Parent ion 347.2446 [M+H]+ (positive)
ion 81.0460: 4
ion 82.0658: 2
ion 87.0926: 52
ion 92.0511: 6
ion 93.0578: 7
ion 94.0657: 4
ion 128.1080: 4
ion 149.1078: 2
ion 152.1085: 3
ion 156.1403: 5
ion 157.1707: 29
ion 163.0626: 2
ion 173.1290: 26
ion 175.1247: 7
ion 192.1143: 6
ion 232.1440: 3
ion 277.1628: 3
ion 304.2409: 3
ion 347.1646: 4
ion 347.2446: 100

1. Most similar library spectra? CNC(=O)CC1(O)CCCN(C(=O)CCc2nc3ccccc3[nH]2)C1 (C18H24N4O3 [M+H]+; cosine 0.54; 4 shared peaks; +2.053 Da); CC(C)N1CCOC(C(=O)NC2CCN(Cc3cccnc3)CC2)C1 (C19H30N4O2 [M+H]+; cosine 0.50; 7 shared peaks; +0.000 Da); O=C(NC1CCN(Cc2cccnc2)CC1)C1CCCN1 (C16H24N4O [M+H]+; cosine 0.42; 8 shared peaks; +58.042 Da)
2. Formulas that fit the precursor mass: C19H30N4O2 (+1.3 ppm), C17H35N2O3P (-3.5 ppm), C16H34N4O2S (-8.4 ppm); 17 CHNOPSFCl formulas within 10 ppm
3. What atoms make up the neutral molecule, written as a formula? C19H30N4O2
4. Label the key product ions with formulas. 175.1247 C11H15N2+; 157.1707 C9H21N2+; 93.0578 C6H7N+; 92.0511 C6H6N+; 87.0926 C4H11N2+
5. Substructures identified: amide; tertiary amine; urea; benzene ring; piperazine
6. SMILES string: C(NC(=O)N1CCN(C(C)(C)CC)CC1)c1ccc(C(=O)NC)cc1
7. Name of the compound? 4-(2-methylbutan-2-yl)-N-{[4-(methylcarbamoyl)phenyl]methyl}piperazine-1-carboxamide
8. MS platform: Bruker timsTOF Pro 2
9. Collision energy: 20/40/60 eV combined
10. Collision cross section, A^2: 271.8
